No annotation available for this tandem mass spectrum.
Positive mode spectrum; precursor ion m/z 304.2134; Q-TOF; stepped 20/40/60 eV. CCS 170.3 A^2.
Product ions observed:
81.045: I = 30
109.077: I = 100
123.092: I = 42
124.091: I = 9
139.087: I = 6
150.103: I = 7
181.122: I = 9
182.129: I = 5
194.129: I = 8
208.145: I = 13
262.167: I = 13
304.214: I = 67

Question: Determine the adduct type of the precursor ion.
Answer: [M+H]+
Question: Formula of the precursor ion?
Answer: C16H26N5O+
Question: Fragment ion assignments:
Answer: 262.167 C13H20N5O+; 208.145 C11H18N3O+; 123.092 C7H11N2+; 109.077 C6H9N2+; 81.045 C4H5N2+
Question: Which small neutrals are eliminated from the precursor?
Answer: C3H6 (propene) to 262.167
Question: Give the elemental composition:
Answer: C16H25N5O
Question: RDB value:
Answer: 7
Question: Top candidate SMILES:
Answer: Cc1n[nH]c(C)c1C1COCCN1Cc1ccnn1C(C)C
